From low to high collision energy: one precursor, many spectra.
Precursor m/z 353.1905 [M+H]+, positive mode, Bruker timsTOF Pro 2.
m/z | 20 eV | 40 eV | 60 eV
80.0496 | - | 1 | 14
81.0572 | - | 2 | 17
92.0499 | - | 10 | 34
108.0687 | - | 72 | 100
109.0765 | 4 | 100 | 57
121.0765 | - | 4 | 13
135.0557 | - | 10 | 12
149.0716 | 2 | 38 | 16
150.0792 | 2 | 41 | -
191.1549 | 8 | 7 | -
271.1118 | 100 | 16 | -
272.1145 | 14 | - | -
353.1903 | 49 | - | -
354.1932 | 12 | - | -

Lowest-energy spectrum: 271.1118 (C12H19N2O3S+) on top. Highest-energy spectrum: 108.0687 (C6H8N2+) on top.
Note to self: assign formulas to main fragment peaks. 271.1118 C12H19N2O3S+; 150.0792 C8H10N2O+; 149.0716 C8H9N2O+; 135.0557 C7H7N2O+; 121.0765 C7H9N2+; 109.0765 C6H9N2+; 108.0687 C6H8N2+; 92.0499 C6H6N+
Give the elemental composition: C18H28N2O3S
Which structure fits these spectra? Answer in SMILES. Cc1ccn(C(=O)CS(=O)(=O)CC(C)C)c(=NC2CCCCC2)c1
Molecule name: 1-[2-(cyclohexylimino)-4-methyl-1,2-dihydropyridin-1-yl]-2-(2-methylpropanesulfonyl)ethan-1-one
